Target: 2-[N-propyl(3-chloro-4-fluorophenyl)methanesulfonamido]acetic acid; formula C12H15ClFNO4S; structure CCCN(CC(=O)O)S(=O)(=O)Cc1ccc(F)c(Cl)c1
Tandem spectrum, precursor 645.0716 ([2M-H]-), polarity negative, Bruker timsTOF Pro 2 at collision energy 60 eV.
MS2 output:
79.957 = 16% <O3S->, 116.072 = 96% <C5H10NO2->, 128.991 = 4% <C6H3ClF->, 143.007 = 100% <C7H5ClF->, 151.020 = 5%, 206.969 = 50% <C7H5ClFO2S->, 240.060 = 15%, 242.075 = 44%
Ion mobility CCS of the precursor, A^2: 238.9
